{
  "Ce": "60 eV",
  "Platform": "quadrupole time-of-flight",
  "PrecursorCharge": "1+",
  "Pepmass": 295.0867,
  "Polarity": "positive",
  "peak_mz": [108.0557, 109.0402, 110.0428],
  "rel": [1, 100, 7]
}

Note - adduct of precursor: [M+H]+
Which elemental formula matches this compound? C12H14N4O3S
Identify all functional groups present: ester; amide; pyrazole; thiazole
Candidate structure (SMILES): CCOC(=O)c1sc(NC(=O)c2ccn(C)n2)nc1C
